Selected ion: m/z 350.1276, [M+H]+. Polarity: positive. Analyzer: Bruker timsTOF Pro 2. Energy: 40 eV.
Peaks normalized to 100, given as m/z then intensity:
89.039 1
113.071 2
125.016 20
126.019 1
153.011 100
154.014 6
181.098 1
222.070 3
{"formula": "C17H20ClN3O3", "fragments": "153.011 C8H6ClO+; 125.016 C7H6Cl+", "diagnostic_ions": "125.016 = chlorobenzyl", "smiles": "CCn1cc(OC2COCC2NC(=O)c2cccc(C)c2Cl)cn1"}
